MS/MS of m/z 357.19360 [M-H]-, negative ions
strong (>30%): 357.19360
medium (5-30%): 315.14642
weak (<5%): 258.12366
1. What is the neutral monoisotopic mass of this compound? 358.2005
2. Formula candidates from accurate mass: C19H26N4O3 (+1.1 ppm), C14H27ClN8O (+3.5 ppm), C18H30O7 (+4.8 ppm); 22 CHNOPSFCl formulas within 5 ppm
3. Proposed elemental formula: C19H26N4O3
4. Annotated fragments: 315.14642 C16H19N4O3-; 258.12366 C14H16N3O2-
5. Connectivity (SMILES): CC(CNC(=O)c1ccc2c(c1)NC(=O)CCN2C)N1CCCCC1=O
6. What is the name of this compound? 1-methyl-4-oxo-N-[2-(2-oxopiperidin-1-yl)propyl]-2,3,4,5-tetrahydro-1H-1,5-benzodiazepine-7-carboxamide
7. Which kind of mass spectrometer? Orbitrap ID-X
8. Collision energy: NCE 20
